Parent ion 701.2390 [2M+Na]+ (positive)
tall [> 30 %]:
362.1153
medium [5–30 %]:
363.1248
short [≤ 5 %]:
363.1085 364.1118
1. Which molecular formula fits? C15H21N3O4S
2. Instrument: Bruker timsTOF Pro 2
3. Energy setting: 20 eV
4. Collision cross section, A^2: 245.4
